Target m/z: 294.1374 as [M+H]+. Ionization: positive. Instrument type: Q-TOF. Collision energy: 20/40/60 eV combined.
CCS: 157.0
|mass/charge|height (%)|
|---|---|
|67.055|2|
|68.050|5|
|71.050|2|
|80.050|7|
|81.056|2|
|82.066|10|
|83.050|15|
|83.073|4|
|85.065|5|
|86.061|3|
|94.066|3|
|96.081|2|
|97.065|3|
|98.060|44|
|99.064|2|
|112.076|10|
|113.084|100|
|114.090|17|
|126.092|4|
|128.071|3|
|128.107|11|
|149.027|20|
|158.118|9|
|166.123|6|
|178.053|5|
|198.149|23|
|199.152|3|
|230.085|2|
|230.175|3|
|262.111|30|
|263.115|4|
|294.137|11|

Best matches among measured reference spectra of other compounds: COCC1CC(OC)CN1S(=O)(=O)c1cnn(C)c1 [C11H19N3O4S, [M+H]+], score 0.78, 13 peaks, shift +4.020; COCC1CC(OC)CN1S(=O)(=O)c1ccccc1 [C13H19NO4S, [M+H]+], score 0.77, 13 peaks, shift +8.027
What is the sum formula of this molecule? C12H23NO5S
Assign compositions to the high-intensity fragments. 262.111 C11H20NO4S+, 149.027 C5H9O3S+, 113.084 C6H11NO+, 98.060 C5H8NO+, 83.050 C5H7O+
Write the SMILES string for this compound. COCC1CC(OC)CN1S(=O)(=O)CC1CCOC1
